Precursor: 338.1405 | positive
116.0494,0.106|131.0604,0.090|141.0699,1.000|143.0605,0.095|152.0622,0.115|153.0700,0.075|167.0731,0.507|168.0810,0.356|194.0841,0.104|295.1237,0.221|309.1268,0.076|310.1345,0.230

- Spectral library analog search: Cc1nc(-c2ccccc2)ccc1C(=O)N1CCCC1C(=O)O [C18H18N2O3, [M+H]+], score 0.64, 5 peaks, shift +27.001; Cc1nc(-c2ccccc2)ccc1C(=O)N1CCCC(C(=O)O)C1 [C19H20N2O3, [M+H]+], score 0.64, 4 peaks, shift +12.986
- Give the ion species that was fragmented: [M+H]+
- How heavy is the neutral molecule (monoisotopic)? 337.1327
- Candidate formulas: C10H20FN7O3S (0.0 ppm), C21H15N5 (+1.4 ppm), C15H22F3NO2S (+2.6 ppm), C13H19N7O2S (+3.4 ppm), C20H20ClN3 (-4.0 ppm); 25 CHNOPSFCl formulas within 5 ppm
- Neutral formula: C21H15N5
- Ion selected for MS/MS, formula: C21H16N5+
- Peak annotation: 153.0700 C12H9+, 152.0622 C12H8+, 116.0494 C8H6N+
- Predicted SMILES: c1ccc(-c2ccc(-n3nnnc3-c3c[nH]c4ccccc34)cc2)cc1
- Which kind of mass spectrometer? Orbitrap ID-X
- CE: 60% (normalized)
